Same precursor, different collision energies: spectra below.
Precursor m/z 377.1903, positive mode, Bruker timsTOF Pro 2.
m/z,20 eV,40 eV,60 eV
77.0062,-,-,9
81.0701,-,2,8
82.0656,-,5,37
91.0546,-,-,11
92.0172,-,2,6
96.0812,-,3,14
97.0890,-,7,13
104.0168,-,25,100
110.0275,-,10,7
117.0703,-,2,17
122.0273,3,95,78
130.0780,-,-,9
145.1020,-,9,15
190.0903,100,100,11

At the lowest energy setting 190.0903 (C8H16NO2S+) is the base peak; at the highest, 104.0168 (C3H6NOS+) is.
Adduct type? [M+H]+
Formula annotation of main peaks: 190.0903 C8H16NO2S+, 145.1020 C11H13+, 122.0273 C3H8NO2S+, 117.0703 C9H9+, 104.0168 C3H6NOS+, 97.0890 C6H11N+, 96.0812 C6H10N+, 91.0546 C7H7+
Write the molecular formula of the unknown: C20H28N2O3S
Deduced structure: C1(NC(=O)N2CCC3(CCC3)S(=O)(=O)CC2)CCc2ccccc2CC1
